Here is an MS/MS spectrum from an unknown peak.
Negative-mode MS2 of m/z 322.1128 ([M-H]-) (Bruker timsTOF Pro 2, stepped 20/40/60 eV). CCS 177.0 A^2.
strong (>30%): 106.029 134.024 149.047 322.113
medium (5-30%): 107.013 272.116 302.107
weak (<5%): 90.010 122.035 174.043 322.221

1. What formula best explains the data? C14H15F2N5O2
2. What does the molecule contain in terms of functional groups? amide; pyrazole; pyrimidine
3. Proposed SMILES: C1(F)(F)C2CCCC21CNC(=O)c1n[nH]c2c(=O)n(C)cnc12
